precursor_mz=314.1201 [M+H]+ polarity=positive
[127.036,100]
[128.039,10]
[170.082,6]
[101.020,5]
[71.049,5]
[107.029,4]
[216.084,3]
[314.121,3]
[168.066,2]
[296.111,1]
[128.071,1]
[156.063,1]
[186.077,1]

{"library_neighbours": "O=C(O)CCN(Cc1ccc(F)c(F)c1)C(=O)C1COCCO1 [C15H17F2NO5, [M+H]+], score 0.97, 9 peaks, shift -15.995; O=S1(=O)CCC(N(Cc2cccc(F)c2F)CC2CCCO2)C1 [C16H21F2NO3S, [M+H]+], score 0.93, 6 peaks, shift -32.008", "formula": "C15H17F2NO4", "rdbe": "7", "smiles": "O=C(O)CCN(Cc1ccc(F)c(F)c1)C(=O)C1CCCO1", "name": "3-{N-[(3,4-difluorophenyl)methyl]-1-(oxolan-2-yl)formamido}propanoic acid", "instrument": "Bruker timsTOF Pro 2", "collision_energy": "stepped 20/40/60 eV", "ccs": "167.6"}
